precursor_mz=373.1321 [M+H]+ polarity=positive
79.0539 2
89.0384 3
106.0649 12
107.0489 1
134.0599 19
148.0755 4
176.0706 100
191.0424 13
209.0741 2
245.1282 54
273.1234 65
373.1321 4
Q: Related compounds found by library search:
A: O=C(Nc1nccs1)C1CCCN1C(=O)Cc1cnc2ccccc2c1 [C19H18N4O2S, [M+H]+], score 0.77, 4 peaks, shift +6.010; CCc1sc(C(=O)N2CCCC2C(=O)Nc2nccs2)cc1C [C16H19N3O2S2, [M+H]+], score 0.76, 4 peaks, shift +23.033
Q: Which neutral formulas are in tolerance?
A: C14H24F3N2O2PS (0.0 ppm), C10H21F5N4O3S (-1.7 ppm), C18H20N4O3S (-2.1 ppm), C15H22Cl2N6O (+4.3 ppm); 55 CHNOPSFCl formulas within 5 ppm
Q: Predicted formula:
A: C18H20N4O3S
Q: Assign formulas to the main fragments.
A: 273.1234 C15H17N2O3+; 245.1282 C14H17N2O2+; 176.0706 C10H10NO2+; 148.0755 C9H10NO+; 134.0599 C8H8NO+; 106.0649 C7H8N+; 89.0384 C7H5+
Q: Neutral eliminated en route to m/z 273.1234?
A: C3H4N2S
Q: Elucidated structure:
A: CC(=O)NCc1ccc(C(=O)N2CCCC2C(=O)Nc2nccs2)cc1
Q: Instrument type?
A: Orbitrap ID-X
Q: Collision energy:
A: merged NCE 15/20/30/60
